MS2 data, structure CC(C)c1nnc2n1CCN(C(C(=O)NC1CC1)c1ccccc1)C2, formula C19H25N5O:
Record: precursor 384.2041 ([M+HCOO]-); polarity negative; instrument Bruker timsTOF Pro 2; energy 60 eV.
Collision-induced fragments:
strong (>30%): 124.088 [C6H10N3-]
medium (5-30%): 227.129 [C13H15N4-] 123.080 109.065 108.057 [C5H6N3-]
Ion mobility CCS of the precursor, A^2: 197.2
